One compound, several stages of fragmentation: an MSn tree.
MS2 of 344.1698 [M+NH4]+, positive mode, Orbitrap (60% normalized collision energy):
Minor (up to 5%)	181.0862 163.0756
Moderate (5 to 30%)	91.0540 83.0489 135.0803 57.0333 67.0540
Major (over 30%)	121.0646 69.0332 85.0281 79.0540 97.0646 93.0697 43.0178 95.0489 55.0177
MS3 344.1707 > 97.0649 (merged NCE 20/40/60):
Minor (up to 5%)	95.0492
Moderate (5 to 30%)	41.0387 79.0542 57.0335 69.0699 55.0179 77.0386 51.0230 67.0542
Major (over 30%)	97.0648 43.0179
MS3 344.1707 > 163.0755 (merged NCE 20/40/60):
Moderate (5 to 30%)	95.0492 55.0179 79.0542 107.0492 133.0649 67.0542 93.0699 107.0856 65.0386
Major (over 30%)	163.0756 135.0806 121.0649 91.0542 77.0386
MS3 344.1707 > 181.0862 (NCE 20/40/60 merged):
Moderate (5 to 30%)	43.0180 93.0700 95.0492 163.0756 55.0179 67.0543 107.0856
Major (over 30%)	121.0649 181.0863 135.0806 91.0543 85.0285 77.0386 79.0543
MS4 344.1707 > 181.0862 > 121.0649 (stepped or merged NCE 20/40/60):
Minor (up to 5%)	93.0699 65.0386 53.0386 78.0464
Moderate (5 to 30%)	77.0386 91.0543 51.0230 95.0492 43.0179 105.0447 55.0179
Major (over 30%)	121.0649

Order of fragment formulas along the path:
C16H26NO7+ -(C6H15NO5)-> C10H11O2+
C16H26NO7+ -(C6H13NO4)-> C10H13O3+ -(C2H4O2)-> C8H9O+
1. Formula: C16H22O7
2. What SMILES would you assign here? CC=CC(=O)OC1C=CC(O)C(OC(C)=O)CCC(=O)OC1C
